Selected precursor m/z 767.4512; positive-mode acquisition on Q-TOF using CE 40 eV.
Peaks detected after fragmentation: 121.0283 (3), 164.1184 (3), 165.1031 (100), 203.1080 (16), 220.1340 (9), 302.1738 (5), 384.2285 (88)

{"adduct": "[2M+H]+", "formula": "C22H29N3O3", "fragments": "384.2285 C22H30N3O3+; 203.1080 C13H15O2+; 165.1031 C9H13N2O+", "smiles": "C(=O)(NC1CCCOC1c1cnn(C)c1)c1ccc(OC2CCCCC2)cc1"}
